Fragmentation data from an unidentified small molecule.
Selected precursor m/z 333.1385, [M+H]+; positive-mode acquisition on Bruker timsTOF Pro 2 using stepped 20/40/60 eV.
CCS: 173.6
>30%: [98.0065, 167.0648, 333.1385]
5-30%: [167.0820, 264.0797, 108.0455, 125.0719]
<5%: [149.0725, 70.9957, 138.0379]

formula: C16H20N4O2S
smiles: CC(=O)NCc1cc(OC2CCN(Cc3cncs3)C2)ccn1
name: N-{[4-({1-[(1,3-thiazol-5-yl)methyl]pyrrolidin-3-yl}oxy)pyridin-2-yl]methyl}acetamide
